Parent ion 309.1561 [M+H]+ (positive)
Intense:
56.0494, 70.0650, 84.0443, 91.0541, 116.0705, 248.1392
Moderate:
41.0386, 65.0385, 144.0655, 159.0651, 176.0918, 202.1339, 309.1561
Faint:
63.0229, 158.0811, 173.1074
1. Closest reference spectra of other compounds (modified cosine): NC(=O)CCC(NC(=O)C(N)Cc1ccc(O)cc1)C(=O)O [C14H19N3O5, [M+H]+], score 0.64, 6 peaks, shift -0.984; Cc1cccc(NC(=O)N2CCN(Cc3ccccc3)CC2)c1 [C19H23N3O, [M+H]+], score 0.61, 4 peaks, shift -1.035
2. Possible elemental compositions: C14H20N4O4 (+1.2 ppm), C17H19F3N2 (-3.9 ppm), C9H21ClN8O2 (+4.0 ppm), C13H25ClN2O4 (-4.7 ppm); 12 CHNOPSFCl formulas within 5 ppm
3. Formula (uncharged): C14H20N4O4
4. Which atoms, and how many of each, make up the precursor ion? C14H21N4O4+
5. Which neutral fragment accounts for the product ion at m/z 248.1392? CH3NO2
6. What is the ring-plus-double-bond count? 7
7. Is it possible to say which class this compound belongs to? Benzene and substituted derivatives / Benzyloxycarbonyls
8. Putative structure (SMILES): NC(N)=NCCCC(NC(=O)OCc1ccccc1)C(=O)O
9. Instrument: Orbitrap ID-X, MSn scans merged into one pseudo-MS2
10. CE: stepped or merged NCE 20/30/40/60
